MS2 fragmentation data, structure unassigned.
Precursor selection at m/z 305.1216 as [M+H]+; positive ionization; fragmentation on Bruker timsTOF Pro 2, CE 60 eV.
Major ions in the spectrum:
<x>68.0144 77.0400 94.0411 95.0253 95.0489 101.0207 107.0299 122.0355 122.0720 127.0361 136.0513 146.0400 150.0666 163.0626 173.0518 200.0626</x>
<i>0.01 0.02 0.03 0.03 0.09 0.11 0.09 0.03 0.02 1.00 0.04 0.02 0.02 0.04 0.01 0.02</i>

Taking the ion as [M+H]+, the neutral mass is 305.1216 - 1.0073 = 304.1143 Da.
There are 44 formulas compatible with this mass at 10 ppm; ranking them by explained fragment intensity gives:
C15H14F2N4O +2.5 ppm, 88%
C12H15F3N4O2 -1.3 ppm, 86%
C12H18F2N4OS -8.6 ppm, 86%
C8H11F3N10 +7.6 ppm, 80%
C14H18F2O5 +6.9 ppm, 78%
Equally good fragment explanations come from C15H14F2N4O and C12H15F3N4O2. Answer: C15H14F2N4O, with +2.5 ppm error and RDBE 10.
Fragment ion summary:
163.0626 C7H7N4O+, loss of C8H8F2
136.0513 C6H6N3O+, loss of C9H9F2N
127.0361 C7H5F2+, loss of C8H10N4O
Fragment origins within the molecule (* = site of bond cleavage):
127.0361 *Cc1ccc(F)cc1F
With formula C15H14F2N4O, the structure that explains the spectrum is Nc1ncncc1C(=O)N(Cc1ccc(F)cc1F)C1CC1.
